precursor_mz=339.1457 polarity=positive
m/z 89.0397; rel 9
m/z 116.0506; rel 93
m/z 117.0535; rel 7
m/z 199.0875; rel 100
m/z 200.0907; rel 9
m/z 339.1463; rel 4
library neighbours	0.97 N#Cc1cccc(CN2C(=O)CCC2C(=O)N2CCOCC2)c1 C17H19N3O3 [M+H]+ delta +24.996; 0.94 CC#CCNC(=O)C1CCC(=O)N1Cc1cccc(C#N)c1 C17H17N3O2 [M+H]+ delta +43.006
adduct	[M+H]+
formula	C18H18N4O3
precursor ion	C18H19N4O3+
fragments	199.0875 C12H11N2O+; 116.0506 C8H6N+; 89.0397 C7H5+
smiles	N#Cc1cccc(CN2C(=O)CCC2c2nc(C3CCOC3)no2)c1
instrument	Bruker timsTOF Pro 2
collision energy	stepped 20/40/60 eV
ccs	172.8
